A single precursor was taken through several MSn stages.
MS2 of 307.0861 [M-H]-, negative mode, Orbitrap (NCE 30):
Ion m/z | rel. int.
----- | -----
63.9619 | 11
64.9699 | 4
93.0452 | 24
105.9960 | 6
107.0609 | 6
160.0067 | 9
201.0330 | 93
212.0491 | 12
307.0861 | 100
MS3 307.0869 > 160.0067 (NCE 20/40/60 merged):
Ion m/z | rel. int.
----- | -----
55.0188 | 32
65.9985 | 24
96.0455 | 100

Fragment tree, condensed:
C13H15N4O3S- -(C8H9N3)-> C5H6NO3S-
FORMULA	C13H16N4O3S
SMILES	Cc1noc(C)c1S(=O)(=O)NC1CN(c2ccccn2)C1
